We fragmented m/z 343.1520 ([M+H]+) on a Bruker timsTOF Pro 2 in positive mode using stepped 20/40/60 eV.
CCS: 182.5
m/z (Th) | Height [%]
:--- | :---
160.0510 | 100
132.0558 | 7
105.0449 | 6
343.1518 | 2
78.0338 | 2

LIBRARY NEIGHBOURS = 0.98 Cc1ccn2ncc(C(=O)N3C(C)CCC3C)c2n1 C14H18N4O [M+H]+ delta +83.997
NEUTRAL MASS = 342.1440
FORMULA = C16H18N6O3
SMILES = Cc1ccn2ncc(C(=O)N3CC(C)OC(c4nc(C)no4)C3)c2n1
